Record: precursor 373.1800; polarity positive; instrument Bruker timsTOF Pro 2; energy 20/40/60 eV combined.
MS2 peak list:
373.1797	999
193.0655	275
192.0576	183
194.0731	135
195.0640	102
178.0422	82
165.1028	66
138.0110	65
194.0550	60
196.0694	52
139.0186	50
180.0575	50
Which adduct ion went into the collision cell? [M+H]+. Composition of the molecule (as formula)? C20H25ClN4O. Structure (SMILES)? CN(C)Cc1ccc(C(=O)NC2CCCN(c3ccccc3Cl)C2)cn1.
